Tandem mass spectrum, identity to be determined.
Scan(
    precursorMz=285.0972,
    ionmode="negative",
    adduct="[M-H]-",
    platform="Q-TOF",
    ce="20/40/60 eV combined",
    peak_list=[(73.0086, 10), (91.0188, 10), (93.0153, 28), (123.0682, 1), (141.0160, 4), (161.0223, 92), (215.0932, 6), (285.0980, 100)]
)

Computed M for [M-H]-: 285.0972 + 1.0073 = 286.1045
Considering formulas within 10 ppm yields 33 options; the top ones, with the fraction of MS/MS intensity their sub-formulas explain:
C12H13F3N4O +1.2 ppm, 100%
C9H14F4N4O2 -2.8 ppm, 85%
C10H18F3N2O2P -4.6 ppm, 85%
C15H12F2N4 +5.2 ppm, 96%
C12H16F2N4S -6.6 ppm, 93%
Checked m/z 215.0932 again - fits C11H11N4O- under C12H13F3N4O, nothing fits under C15H12F2N4.
Best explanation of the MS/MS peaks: C12H13F3N4O (+1.2 ppm, RDBE 7).
How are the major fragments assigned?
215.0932 C11H11N4O-, loss of CHF3
161.0223 C7H4F3O-, loss of C5H8N4
141.0160 C7H3F2O-, loss of C5H9FN4
91.0188 C6H3O-, loss of C6H9F3N4
73.0086 C6H-, loss of C6H11F3N4O
Output: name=N-{[4-(difluoromethoxy)-3-fluorophenyl]methyl}-1,3-dimethyl-1H-1,2,4-triazol-5-amine; formula=C12H13F3N4O; smiles=c1cc(CNc2nc(C)nn2C)cc(F)c1OC(F)F
